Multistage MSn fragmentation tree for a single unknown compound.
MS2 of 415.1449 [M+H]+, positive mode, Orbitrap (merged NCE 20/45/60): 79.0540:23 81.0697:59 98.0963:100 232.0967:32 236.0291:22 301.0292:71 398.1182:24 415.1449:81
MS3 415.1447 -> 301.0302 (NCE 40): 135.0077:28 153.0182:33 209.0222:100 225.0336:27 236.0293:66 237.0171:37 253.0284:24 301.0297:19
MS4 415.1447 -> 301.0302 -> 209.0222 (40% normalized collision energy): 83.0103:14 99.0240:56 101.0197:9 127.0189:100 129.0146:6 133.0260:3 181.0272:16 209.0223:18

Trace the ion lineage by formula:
C17H21F6N2O3+ -(C6H14N2)-> C11H7F6O3+
FORMULA	C17H20F6N2O3
SMILES	O=C(NCC1CCCCN1)c1cc(OCC(F)(F)F)ccc1OCC(F)(F)F
NAME	flecainide
